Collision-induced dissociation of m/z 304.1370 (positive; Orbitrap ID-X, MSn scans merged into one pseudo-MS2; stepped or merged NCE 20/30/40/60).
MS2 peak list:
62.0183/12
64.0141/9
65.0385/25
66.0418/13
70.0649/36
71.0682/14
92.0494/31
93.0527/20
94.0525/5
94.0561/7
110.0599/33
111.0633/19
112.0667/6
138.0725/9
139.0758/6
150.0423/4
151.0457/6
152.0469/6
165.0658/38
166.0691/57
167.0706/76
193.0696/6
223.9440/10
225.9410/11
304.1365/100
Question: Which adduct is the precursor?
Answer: [M+Na]+
Question: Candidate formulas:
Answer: C7H20ClN9O (-0.6 ppm), C12H27NO2S2 (-1.9 ppm), C10H21F2N5S (-2.8 ppm), C12H19N5O3 (-3.6 ppm); 6 CHNOPSFCl formulas within 5 ppm
Question: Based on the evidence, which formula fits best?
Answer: C12H19N5O3
Question: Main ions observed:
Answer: 110.0599 C6H8NO+, 92.0494 C6H6N+, 70.0649 C4H8N+, 65.0385 C5H5+
Question: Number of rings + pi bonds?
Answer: 6
Question: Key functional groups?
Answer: carboxylic acid; amide; piperidine
Question: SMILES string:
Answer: CC(C)(C)n1nnc(C(=O)N2CCCCC2C(=O)O)n1
